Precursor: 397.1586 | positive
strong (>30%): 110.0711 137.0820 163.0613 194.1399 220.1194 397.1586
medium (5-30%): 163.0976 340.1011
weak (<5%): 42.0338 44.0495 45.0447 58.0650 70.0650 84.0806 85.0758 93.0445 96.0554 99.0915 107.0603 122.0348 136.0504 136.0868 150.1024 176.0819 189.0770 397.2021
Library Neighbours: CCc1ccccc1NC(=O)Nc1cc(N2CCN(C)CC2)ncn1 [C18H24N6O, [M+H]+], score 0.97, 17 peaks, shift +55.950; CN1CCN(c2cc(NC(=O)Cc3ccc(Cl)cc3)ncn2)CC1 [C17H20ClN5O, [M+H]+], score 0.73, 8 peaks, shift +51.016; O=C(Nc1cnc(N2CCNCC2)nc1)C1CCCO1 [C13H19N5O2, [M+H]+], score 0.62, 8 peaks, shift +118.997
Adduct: [M+H]+
Neutral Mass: 396.1522
Formula: C17H19F3N6O2
Precursor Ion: C17H20F3N6O2+
Fragments: 220.1194 C10H14N5O+, 194.1399 C9H16N5+, 163.0976 C8H11N4+, 163.0613 C7H7N4O+, 137.0820 C6H9N4+
Smiles: CN1CCN(c2cc(NC(=O)Nc3ccc(OC(F)(F)F)cc3)ncn2)CC1
Instrument: Orbitrap ID-X
Collision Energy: stepped or merged NCE 20/30/60
